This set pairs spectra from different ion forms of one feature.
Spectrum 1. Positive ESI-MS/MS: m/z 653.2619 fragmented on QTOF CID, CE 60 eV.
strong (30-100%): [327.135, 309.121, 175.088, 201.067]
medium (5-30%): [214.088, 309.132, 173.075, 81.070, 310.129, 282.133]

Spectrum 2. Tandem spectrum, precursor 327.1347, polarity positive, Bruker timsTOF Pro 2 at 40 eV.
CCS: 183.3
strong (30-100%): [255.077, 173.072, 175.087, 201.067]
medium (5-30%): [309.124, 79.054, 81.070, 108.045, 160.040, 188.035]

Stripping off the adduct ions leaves 326.1273 from 653.2619 as [2M+H]+; 326.1274 from 327.1347 as [M+H]+.
Formula: C18H18N2O4
Fragments: from the [2M+H]+ precursor, 327.135 C18H19N2O4+, 214.088 C13H12NO2+, 201.067 C11H9N2O2+, 175.088 C10H11N2O+, 81.070 C6H9+
Smiles: O=C(O)C1CC=CCC1C(=O)Nc1ccc2oc(C3CC3)nc2c1
